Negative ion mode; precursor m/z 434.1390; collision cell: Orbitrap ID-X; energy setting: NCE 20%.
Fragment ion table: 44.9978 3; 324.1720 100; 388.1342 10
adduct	[M+HCOO]-
neutral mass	389.1409
candidate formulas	C19H23N3O4S (-0.3 ppm), C13H26Cl2FN5O3 (+2.9 ppm), C20H24NO5P (+4.1 ppm); 59 CHNOPSFCl formulas within 5 ppm
formula	C19H23N3O4S
fragments	388.1342 C19H22N3O4S-; 324.1720 C19H22N3O2-
neutral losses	CH2O2 (formic acid from the adduct) to 388.1342
smiles	N(C(=O)CCc1ccc(OC)cc1)c1cc2c(cc1C)N(C)S(=O)(=O)N2C
